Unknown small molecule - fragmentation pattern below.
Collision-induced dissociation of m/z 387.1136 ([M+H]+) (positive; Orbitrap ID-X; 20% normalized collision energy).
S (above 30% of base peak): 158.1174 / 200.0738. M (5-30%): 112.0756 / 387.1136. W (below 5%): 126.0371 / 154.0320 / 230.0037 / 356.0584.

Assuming [M+H]+, subtracting the adduct gives 387.1136 - 1.0073 = 386.1063 Da for the neutral.
My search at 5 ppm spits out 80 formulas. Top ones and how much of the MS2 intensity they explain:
C16H23N2O5PS -0.5 ppm, 100%
C17H23ClN2O4S -1.0 ppm, 100%
C11H18N10O2S2 +2.0 ppm, 100%
The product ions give C17H23ClN2O4S and C11H18N10O2S2 the same support; formula: C17H23ClN2O4S (-1.0 ppm, RDBE 7).
Diagnostic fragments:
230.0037 C9H9ClNO2S+, loss of C8H15NO2
200.0738 C9H14NO2S+, loss of C8H10ClNO2
158.1174 C8H16NO2+, loss of C9H8ClNO2S
112.0756 C6H10NO+, loss of C11H14ClNO3S
Product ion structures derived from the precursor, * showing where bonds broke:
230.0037 *C(=S)Nc1cc(OC)c(Cl)cc1OC
200.0738 *C(=S)N1CCC(C(=O)OCC)CC1
158.1174 *N1CCC(C(=O)OCC)CC1
112.0756 *C(=O)C1CCN(*)CC1
Everything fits C1CC(C(=O)OCC)CCN1C(=S)Nc1cc(OC)c(Cl)cc1OC, a C17H23ClN2O4S molecule.
